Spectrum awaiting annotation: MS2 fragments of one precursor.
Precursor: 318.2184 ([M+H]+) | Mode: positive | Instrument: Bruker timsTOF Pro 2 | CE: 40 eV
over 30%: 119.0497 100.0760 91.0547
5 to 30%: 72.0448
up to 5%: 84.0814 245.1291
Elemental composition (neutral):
C18H27N3O2
Tentative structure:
N(C(=O)c1ccccc1C)C1CCN(C(=O)N(CC)CC)CC1
